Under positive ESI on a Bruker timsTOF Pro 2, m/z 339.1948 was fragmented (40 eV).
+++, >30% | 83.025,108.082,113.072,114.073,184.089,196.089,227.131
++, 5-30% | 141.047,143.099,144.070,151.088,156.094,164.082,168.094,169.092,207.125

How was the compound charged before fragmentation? [M+H]+
From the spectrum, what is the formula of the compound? C15H23FN6O2
Compound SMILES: CCCc1nc(CN(C)CC2CC(F)CN2c2nnc(C)o2)no1
